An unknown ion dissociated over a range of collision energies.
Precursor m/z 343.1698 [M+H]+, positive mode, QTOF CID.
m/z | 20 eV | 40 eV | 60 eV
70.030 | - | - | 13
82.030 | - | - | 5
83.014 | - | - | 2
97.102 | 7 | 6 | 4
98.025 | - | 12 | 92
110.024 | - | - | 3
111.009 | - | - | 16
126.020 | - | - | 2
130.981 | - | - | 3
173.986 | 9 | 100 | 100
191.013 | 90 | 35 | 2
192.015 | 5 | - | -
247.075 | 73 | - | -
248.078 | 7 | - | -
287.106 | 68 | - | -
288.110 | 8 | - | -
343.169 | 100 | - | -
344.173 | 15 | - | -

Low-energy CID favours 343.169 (C16H27N2O4S+), whereas high-energy CID favours 173.986 (C5H4NO4S+).
Question: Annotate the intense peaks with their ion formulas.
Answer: 287.106 C12H19N2O4S+, 247.075 C9H15N2O4S+, 173.986 C5H4NO4S+, 70.030 C3H4NO+
Question: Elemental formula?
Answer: C16H26N2O4S
Question: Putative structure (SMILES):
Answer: C(=O)(NC1CCCCC1C)c1ccc(S(=O)(=O)NC(C)(C)C)o1
Question: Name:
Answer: 5-(tert-butylsulfamoyl)-N-(2-methylcyclohexyl)furan-2-carboxamide
